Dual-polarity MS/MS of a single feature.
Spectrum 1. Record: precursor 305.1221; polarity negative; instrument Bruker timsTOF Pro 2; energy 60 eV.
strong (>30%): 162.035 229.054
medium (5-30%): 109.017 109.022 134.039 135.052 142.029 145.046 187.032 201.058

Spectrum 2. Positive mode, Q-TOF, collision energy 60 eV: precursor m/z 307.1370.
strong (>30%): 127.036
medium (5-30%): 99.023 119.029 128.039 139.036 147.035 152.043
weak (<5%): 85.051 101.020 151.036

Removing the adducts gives 306.1294 from 305.1221 as [M-H]-, 306.1297 from 307.1370 as [M+H]+.
formula: C15H16F2N4O
fragments: from the [M-H]- precursor, 229.054 C11H6FN4O-, 145.046 C10H6F-, 109.017 C3HN4O-
smiles: n1ncn(CC)c1NC(=O)C1(c2ccc(F)cc2F)CCC1
